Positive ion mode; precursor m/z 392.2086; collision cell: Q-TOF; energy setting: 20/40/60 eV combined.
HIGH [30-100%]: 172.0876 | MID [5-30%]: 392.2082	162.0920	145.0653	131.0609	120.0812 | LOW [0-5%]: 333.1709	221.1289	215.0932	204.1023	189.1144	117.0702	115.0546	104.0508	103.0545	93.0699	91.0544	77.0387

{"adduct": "[M+H]+", "formula": "C22H25N5O2", "smiles": "CC(=O)NC(CC(=O)NC(c1ccccc1)c1n[nH]c(C)n1)c1ccc(C)cc1"}
